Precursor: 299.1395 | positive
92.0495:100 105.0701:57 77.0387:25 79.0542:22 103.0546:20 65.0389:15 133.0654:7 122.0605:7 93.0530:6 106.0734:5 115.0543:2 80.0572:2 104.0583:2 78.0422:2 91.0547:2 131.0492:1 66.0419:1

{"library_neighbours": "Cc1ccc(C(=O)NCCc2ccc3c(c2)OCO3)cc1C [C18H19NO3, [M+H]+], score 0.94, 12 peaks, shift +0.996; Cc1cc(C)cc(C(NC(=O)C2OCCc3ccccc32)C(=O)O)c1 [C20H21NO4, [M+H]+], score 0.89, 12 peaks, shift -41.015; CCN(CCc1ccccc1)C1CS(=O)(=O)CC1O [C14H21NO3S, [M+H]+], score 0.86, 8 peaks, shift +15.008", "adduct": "[M+H]+", "candidate_formulas": "C10H18N8OS (-0.7 ppm), C17H18N2O3 (+1.6 ppm), C11H24Cl2N4O (-1.7 ppm), C11H20F2N2O5 (-6.1 ppm), C10H23N2O6P (+9.6 ppm); 34 CHNOPSFCl formulas within 10 ppm", "formula": "C17H18N2O3", "fragments": "105.0701 C8H9+, 92.0495 C6H6N+, 77.0387 C6H5+", "diagnostic_ions": "77.0387 = phenyl", "smiles": "COc1cccnc1CNC(=O)C1COc2ccccc2C1", "instrument": "Bruker timsTOF Pro 2", "collision_energy": "60 eV", "ccs": "165.3"}
